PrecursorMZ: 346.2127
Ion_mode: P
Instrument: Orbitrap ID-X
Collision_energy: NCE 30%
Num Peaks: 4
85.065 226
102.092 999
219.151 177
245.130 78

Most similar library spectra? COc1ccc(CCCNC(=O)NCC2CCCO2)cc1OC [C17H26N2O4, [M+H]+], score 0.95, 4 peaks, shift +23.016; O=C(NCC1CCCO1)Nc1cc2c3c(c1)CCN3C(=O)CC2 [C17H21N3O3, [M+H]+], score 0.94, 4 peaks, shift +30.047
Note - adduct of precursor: [M+H]+
Formula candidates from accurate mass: C19H27N3O3 (+0.5 ppm), C17H29F2N3S (+1.2 ppm), C12H27N9OS (-1.5 ppm), C16H31ClF3NO (+2.3 ppm), C15H31F3NO2P (+2.8 ppm); 17 CHNOPSFCl formulas within 5 ppm
Chemical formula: C19H27N3O3
Product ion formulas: 102.092 C5H12NO+, 85.065 C5H9O+
Does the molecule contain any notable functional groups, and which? amide, urea, benzene ring
Translate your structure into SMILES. CC(C)C(=O)N1CCCc2ccc(NC(=O)NCC3CCCO3)cc21
